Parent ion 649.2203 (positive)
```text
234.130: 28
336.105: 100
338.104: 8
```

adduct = [2M+Na]+
formula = C15H20FNO3S
instrument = Bruker timsTOF Pro 2
collision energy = stepped 20/40/60 eV
ccs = 234.0
